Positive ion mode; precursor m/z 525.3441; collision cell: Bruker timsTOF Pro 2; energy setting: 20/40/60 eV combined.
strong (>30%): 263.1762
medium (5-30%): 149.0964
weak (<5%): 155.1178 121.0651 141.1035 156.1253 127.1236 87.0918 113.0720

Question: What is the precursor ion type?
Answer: [2M+H]+
Question: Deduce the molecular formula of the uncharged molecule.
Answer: C15H22N2O2
Question: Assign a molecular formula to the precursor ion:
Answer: C30H45N4O4+
Question: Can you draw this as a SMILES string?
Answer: CCC(Oc1cccc(C)c1)C(=O)N1CCC(N)C1
